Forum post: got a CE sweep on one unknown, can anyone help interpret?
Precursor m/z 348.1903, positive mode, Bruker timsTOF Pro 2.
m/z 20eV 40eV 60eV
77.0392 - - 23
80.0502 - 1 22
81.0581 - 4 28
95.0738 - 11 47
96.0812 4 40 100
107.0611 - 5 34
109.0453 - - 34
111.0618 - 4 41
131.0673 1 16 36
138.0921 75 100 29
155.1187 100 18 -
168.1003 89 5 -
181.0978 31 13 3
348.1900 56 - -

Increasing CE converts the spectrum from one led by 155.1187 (C8H15N2O+) to one led by 96.0812 (C6H10N+).
1. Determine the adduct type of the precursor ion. [M+H]+
2. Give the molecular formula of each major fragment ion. 181.0978 C9H13N2O2+; 168.1003 C7H13F3N+; 155.1187 C8H15N2O+; 131.0673 C7H9F2+; 109.0453 C7H6F+; 96.0812 C6H10N+; 95.0738 C6H9N+; 81.0581 C5H7N+
3. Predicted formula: C16H24F3N3O2
4. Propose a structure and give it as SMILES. Cc1noc(C)c1CC(C)NC(=O)NC1CCC(C(F)(F)F)CC1
